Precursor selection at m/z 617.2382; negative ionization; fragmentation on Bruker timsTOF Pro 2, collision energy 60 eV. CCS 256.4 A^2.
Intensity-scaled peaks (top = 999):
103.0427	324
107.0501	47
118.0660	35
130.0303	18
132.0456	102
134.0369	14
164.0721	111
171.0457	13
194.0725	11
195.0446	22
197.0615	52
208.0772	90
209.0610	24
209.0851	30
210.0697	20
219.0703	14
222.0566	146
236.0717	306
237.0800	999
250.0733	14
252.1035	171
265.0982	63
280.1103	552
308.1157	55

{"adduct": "[2M-H]-", "formula": "C16H15N5O2", "smiles": "COc1ccc(C(=O)Nc2cccc(-c3nnn[nH]3)c2)c(C)c1"}
